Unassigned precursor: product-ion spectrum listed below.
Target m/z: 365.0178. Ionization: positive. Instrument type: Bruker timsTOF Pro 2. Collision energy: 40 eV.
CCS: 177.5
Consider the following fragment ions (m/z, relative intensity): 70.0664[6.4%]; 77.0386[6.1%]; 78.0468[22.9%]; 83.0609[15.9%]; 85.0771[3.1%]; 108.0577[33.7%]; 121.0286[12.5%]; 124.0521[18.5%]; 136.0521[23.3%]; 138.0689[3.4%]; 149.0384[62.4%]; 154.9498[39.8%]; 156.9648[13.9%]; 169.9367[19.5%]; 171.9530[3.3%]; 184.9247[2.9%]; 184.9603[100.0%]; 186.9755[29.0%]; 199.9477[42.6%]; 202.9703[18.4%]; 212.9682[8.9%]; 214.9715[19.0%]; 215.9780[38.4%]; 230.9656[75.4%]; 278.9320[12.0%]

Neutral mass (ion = [M+H]+): 365.0178 - 1.0073 = 364.0105 Da.
Allowing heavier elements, C12H17BrN2O4S fits at +3.5 ppm (RDBE 5).
Working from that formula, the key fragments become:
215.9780 C8H9BrO2+, loss of C4H9N2O2S
199.9477 C7H5BrO2+, loss of C5H13N2O2S
184.9603 C7H6BrO+, loss of C5H12N2O3S
154.9498 C6H4Br+, loss of C6H14N2O4S
108.0577 C7H8O+, loss of C5H10BrN2O3S
Pieces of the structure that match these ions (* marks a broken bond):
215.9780 *c1cc(Br)c(OC)cc1OC
The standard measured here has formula C12H17BrN2O4S and structure COc1cc(OC)c(S(=O)(=O)N2CCC(N)C2)cc1Br.
